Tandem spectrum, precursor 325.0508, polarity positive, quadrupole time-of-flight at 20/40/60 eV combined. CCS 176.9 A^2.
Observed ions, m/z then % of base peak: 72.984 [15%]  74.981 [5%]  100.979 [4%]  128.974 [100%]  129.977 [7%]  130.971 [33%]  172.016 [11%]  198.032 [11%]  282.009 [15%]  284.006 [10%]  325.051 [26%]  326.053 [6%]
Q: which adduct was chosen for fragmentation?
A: [M+H]+
Q: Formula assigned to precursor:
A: C15H15Cl2N2O2+
Q: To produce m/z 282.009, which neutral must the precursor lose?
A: C2H5N
Q: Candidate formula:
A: C15H14Cl2N2O2
Q: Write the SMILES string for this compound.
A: O=C(c1ccc(Cl)o1)N1CCN(c2cccc(Cl)c2)CC1
